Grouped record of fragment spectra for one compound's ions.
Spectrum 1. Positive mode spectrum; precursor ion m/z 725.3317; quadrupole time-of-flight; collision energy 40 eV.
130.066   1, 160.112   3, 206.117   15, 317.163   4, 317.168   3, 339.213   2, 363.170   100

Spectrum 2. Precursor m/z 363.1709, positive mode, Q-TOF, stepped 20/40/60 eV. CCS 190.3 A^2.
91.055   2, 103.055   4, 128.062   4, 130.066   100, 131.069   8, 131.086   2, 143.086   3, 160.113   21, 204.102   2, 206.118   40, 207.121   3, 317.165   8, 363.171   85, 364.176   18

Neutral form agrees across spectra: 362.1622 from 725.3317 as [2M+H]+, 362.1636 from 363.1709 as [M+H]+.
{"formula": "C22H22N2O3", "fragments": "from the [M+H]+ precursor, 317.165 C21H21N2O+; 206.118 C12H16NO2+; 160.113 C11H14N+; 130.066 C9H8N+; 103.055 C8H7+", "smiles": "O=C(Cc1c[nH]c2ccccc12)N1CCC(C(=O)O)(c2ccccc2)CC1", "name": "1-[2-(1H-indol-3-yl)acetyl]-4-phenylpiperidine-4-carboxylic acid"}
